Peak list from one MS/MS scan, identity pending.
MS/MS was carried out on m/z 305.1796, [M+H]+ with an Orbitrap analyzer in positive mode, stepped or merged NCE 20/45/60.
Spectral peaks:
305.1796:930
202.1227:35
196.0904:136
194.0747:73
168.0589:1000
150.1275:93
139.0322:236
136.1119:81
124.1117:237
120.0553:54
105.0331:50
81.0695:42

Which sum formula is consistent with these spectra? C16H24N4S. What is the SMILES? CSc1nc(C)cc(N2CC(N3CC4CCCC4C3)C2)n1.
